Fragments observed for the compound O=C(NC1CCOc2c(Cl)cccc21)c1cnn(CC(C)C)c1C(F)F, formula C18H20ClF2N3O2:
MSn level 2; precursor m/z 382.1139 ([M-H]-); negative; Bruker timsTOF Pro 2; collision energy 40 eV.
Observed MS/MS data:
106.066 -- 9
117.027 -- 7
126.995 -- 25
133.028 -- 7
133.077 -- 11
138.011 -- 25
151.991 -- 9
153.084 -- 9
154.006 -- 40
167.028 -- 2
173.089 -- 21
235.038 -- 9
256.998 -- 14
258.007 -- 5
271.015 -- 3
277.006 -- 6
287.059 -- 3
314.070 -- 52
334.076 -- 5
354.082 -- 100
Collision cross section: 202.9
